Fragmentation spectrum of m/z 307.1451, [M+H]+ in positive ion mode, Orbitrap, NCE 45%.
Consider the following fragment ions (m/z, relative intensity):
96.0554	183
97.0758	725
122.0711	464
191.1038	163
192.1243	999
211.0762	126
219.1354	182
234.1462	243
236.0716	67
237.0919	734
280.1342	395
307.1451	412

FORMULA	C12H18N8S
NAME	N-ETHYL-4-[3-(METHYLSULFANYL)-1H-1,2,4-TRIAZOL-1-YL]-6-(PYRROLIDIN-1-YL)-1,3,5-TRIAZIN-2-AMINE
SMILES	CCNc1nc(N2CCCC2)nc(-n2cnc(SC)n2)n1
